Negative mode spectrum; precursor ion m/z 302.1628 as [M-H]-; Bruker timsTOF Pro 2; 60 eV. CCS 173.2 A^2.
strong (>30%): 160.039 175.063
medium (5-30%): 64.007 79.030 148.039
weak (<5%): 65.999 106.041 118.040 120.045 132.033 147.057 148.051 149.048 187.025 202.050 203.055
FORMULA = C15H21N5O2
SMILES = CCN(C(=O)CCc1nc2c(cnn2C)c(=O)[nH]1)C1CCC1
NAME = N-cyclobutyl-N-ethyl-3-{1-methyl-4-oxo-1H,4H,5H-pyrazolo[3,4-d]pyrimidin-6-yl}propanamide
